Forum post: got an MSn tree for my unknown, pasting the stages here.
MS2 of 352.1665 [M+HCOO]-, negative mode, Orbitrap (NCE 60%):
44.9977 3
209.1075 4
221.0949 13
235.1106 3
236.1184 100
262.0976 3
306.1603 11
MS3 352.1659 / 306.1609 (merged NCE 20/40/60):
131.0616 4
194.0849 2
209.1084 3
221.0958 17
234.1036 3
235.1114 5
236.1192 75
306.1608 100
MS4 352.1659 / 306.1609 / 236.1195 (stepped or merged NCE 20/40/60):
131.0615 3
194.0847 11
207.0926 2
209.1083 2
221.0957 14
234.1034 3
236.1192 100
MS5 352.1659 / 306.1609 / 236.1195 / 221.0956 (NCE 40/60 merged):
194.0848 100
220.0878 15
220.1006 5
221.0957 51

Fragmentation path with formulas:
C20H22N3O3-, minus CH2O2 gives C19H20N3O-, minus C4H6O gives C15H14N3-, minus CH3 gives C14H11N3-
Formula: C19H21N3O
Smiles: [nH]1c(-c2ccc(C)c(NC(=O)CCC)c2)nc2ccc(C)cc12
Name: N-[2-METHYL-5-(6-METHYL-1H-1,3-BENZODIAZOL-2-YL)PHENYL]BUTANAMIDE
